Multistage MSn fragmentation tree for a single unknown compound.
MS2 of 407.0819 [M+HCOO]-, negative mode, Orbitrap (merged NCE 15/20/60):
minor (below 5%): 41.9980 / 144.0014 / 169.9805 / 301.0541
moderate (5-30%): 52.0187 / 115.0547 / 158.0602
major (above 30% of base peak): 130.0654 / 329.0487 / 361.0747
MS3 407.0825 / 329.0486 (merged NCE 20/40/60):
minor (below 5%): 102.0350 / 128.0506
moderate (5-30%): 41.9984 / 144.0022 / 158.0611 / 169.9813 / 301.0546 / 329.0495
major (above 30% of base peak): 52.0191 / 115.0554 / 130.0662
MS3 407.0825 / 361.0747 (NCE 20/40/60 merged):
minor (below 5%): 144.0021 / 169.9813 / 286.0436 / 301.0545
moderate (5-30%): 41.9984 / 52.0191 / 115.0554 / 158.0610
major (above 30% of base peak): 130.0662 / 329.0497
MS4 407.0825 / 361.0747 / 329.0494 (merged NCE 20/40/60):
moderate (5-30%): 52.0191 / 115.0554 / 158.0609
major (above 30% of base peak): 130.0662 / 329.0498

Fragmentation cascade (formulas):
C19H17ClFN2O5-, minus C2H6O3 gives C17H11ClFN2O2-
C19H17ClFN2O5-, minus CH2O2 gives C18H15ClFN2O3-, minus CH4O gives C17H11ClFN2O2-
Formula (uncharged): C18H16ClFN2O3. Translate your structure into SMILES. COC(=O)N1CCc2ccccc2C1C(=O)Nc1ccc(F)c(Cl)c1.
